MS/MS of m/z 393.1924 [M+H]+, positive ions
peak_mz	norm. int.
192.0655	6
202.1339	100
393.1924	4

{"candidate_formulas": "C22H24N4O3 (+0.7 ppm), C19H25FN4O4 (-2.2 ppm), C20H29N2O4P (-3.5 ppm); 46 CHNOPSFCl formulas within 5 ppm", "formula": "C22H24N4O3", "fragments": "202.1339 C12H16N3+, 192.0655 C10H10NO3+", "rdbe": "13", "smiles": "COc1cccc(C(=O)NCC(=O)N2CCC(c3c[nH]c4ncccc34)CC2)c1", "instrument": "Orbitrap ID-X", "collision_energy": "15% (normalized)"}
